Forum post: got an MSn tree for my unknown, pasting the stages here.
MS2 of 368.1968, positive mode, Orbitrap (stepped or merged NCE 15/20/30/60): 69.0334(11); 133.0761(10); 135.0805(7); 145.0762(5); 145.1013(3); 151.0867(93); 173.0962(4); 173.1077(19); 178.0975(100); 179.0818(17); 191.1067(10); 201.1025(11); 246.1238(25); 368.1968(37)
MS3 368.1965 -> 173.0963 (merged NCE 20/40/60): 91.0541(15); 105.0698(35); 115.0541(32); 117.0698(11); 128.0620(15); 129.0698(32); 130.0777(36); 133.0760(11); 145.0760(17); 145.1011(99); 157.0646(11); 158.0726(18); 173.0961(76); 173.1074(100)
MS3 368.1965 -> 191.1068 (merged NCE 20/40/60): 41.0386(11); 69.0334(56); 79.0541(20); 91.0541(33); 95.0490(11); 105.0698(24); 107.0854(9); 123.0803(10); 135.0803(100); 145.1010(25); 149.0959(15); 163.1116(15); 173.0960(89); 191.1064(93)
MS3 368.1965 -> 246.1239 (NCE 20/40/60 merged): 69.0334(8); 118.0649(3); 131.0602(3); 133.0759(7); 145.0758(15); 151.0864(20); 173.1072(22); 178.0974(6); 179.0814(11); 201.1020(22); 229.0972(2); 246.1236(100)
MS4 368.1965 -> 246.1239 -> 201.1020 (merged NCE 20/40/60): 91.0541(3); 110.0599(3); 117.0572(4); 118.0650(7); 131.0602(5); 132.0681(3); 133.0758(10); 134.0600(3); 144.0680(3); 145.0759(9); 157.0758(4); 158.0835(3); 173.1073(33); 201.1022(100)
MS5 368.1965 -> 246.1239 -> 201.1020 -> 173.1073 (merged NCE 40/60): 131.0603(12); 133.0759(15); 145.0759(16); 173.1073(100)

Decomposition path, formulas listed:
C21H26N3O3+ -(C9H13N3O2)-> C12H13O+
C21H26N3O3+ -(C9H11N3O)-> C12H15O2+
C21H26N3O3+ -(C8H10O)-> C13H16N3O2+ -(CH3NO)-> C12H13N2O+ -(CO)-> C11H13N2+
Give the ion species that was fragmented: [M+H]+. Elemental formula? C21H25N3O3. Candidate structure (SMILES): c1cc(OCCCC(=O)N2CCCc3ccc(C(N)=O)nc32)cc(C)c1C.
